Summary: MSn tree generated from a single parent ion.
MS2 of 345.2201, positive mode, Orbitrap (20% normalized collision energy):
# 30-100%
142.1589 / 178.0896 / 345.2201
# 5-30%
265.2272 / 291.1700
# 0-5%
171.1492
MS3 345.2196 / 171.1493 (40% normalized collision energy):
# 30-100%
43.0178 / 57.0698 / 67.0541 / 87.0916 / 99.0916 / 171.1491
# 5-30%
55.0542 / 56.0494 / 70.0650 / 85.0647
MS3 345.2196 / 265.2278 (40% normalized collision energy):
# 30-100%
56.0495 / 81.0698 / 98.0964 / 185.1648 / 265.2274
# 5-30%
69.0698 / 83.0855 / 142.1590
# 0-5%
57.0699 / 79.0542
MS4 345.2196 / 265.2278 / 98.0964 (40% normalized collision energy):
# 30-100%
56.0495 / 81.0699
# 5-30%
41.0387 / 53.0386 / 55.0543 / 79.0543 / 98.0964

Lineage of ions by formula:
C17H33N2O3S+, minus C8H14O2S gives C9H19N2O+
C17H33N2O3S+, minus CH4O2S gives C16H29N2O+, minus C10H17NO gives C6H12N+
1. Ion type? [M+H]+
2. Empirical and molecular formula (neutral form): C17H32N2O3S
3. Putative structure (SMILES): CC1CCCCC1CCNC(=O)NC1CCCC(S(C)(=O)=O)C1
